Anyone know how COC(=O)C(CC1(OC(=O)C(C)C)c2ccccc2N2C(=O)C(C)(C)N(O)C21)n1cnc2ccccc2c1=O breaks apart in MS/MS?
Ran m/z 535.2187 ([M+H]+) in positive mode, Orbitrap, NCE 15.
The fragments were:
BEGIN PEAKS
[213.1031, 7%]
[255.1127, 53%]
[283.1077, 42%]
[284.1157, 11%]
[301.1193, 6%]
[397.1298, 100%]
[429.1563, 32%]
[430.1638, 18%]
END PEAKS
